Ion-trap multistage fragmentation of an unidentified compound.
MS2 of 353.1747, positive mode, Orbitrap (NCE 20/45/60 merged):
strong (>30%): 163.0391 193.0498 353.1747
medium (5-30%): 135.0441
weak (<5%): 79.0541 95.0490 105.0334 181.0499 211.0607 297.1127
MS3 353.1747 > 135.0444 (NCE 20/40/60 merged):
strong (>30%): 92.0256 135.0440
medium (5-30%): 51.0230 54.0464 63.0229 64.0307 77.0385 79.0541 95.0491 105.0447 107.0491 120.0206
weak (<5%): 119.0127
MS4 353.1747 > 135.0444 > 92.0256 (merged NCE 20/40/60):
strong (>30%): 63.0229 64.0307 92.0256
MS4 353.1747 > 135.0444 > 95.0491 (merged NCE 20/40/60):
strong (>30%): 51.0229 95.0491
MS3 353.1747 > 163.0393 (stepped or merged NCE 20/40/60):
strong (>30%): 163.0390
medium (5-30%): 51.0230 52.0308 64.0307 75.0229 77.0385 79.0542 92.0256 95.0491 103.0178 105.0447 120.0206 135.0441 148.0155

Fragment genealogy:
C22H25O4+ -(C14H18O2)-> C8H7O2+ -(C2H3O)-> C6H4O+
C22H25O4+ -(C14H18O2)-> C8H7O2+ -(C2O)-> C6H7O+
C22H25O4+ -(C13H18O)-> C9H7O3+
Adduct: [M+H]+
Formula: C22H24O4
Class: Phenylpropanoids and polyketides > Flavonoids > Flavans
Name: candidone
Smiles: c1ccccc1C1CC(=O)c2c(OC)cc(OC)c(CC=C(C)C)c2O1
